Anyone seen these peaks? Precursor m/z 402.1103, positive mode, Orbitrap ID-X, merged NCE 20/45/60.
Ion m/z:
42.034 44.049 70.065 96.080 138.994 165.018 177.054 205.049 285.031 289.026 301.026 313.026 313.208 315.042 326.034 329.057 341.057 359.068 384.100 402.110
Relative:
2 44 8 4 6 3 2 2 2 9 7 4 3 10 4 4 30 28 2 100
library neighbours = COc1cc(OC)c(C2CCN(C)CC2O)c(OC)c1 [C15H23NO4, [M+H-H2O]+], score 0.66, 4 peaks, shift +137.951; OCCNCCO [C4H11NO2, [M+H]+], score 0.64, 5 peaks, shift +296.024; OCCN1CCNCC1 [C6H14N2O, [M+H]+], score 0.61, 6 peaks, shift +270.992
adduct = [M+H]+
candidate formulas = C21H20ClNO5 (+0.1 ppm), C13H21ClF5NO5 (+0.5 ppm), C19H16FN3O6 (+1.8 ppm), C22H24ClNS2 (-2.1 ppm), C14H23Cl2F2N5S (+2.7 ppm); 90 CHNOPSFCl formulas within 5 ppm
formula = C21H20ClNO5
fragments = 359.068 C19H16ClO5+, 341.057 C19H14ClO4+, 44.049 C2H6N+
class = Flavones
smiles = CN1CCC(c2c(O)cc(O)c3c(=O)cc(-c4ccccc4Cl)oc23)C1CO
name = riviciclib
